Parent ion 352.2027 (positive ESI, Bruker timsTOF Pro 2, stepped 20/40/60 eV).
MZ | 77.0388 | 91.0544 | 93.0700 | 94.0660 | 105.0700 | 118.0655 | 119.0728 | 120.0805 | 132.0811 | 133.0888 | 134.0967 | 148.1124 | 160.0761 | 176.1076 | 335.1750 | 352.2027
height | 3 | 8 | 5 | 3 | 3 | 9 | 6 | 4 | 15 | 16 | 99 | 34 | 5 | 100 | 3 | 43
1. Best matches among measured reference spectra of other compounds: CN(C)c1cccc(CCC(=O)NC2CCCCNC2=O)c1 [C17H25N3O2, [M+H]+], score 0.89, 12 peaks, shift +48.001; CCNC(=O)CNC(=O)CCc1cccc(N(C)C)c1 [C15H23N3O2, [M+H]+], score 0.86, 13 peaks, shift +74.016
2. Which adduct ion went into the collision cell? [M+H]+
3. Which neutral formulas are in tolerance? C21H25N3O2 (+2.1 ppm), C15H27F2N3O4 (-4.4 ppm), C16H31FNO4P (-5.8 ppm), C15H30ClN3O4 (+8.4 ppm); 32 CHNOPSFCl formulas within 10 ppm
4. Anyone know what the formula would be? C21H25N3O2
5. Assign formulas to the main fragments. 176.1076 C11H14NO+; 148.1124 C10H14N+; 134.0967 C9H12N+; 133.0888 C9H11N+; 132.0811 C9H10N+; 119.0728 C8H9N+; 118.0655 C8H8N+; 91.0544 C7H7+
6. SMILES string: C(N)(=O)C1Cc2ccccc2N(C(=O)CCc2cccc(N(C)C)c2)C1
7. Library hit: 1-{3-[3-(dimethylamino)phenyl]propanoyl}-1,2,3,4-tetrahydroquinoline-3-carboxamide
